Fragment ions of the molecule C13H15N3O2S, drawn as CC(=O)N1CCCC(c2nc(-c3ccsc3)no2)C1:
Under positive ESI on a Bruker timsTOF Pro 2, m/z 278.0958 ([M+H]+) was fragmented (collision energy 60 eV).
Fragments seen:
84.0808:100[C5H10N+] 112.0759:32[C6H10NO+] 69.0701:6[C5H9+] 67.0548:5[C5H7+] 82.0654:4[C5H8N+] 94.0656:3[C6H8N+]
